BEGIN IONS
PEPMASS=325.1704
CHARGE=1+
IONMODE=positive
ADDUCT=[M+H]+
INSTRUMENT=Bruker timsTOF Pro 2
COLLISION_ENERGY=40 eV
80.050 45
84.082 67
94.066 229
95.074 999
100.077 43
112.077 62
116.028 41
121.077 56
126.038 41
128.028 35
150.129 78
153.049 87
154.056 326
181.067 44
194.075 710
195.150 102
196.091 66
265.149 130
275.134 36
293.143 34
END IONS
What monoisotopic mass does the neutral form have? 324.1620. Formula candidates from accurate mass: C15H24N4O2S (+3.5 ppm), C17H22F2N2O2 (-5.6 ppm), C14H28O6S (+7.6 ppm); 31 CHNOPSFCl formulas within 10 ppm. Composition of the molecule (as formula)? C15H24N4O2S. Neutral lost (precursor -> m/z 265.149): C2H4O2. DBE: 6. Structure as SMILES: COCc1nsc(N2CCC(CN3CCCCC3=O)CC2)n1.
